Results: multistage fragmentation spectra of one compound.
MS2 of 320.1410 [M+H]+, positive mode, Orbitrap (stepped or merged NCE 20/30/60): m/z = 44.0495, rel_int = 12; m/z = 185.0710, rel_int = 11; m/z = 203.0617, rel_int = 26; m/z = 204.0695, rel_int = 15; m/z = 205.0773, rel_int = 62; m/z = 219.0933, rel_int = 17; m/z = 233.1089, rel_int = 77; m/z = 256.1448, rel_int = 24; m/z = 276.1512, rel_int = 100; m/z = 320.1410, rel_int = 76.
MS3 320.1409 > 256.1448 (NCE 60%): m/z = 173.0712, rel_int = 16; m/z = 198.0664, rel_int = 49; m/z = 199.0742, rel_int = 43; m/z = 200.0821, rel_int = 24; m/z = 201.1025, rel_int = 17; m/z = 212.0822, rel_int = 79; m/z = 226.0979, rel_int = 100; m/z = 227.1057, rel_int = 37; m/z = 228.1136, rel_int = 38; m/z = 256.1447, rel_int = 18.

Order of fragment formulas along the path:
C16H19FN3O3+ -(CHFO2)-> C15H18N3O+
Composition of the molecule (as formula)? C16H18FN3O3. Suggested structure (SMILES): CCn1cc(C(=O)O)c(=O)c2cc(F)c(N3CCNCC3)cc21. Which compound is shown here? norfloxacin.
